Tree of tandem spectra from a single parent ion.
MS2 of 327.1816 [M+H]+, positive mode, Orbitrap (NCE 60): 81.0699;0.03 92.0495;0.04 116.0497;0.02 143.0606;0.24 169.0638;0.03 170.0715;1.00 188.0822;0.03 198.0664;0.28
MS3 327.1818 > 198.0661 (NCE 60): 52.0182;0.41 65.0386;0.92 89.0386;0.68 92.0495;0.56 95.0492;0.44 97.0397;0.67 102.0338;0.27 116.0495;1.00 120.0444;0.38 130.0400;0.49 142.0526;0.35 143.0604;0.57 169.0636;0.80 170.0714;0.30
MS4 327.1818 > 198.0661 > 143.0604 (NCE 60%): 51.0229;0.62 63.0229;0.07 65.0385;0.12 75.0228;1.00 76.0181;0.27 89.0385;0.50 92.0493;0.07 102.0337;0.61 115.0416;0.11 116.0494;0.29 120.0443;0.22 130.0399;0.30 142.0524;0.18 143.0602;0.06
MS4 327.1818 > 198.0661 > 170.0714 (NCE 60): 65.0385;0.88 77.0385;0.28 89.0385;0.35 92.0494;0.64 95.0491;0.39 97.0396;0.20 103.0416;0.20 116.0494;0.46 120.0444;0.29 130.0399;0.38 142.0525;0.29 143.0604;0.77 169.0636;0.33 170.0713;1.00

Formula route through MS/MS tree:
C18H23N4O2+ -(C7H15NO)-> C11H8N3O+ -(C2HNO)-> C9H7N2+
C18H23N4O2+ -(C7H15NO)-> C11H8N3O+ -(CO)-> C10H8N3+
Identify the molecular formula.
C18H22N4O2
Suggested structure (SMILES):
COC1(C)CCN(C(=O)c2cccc(Nc3cnccn3)c2)CC1
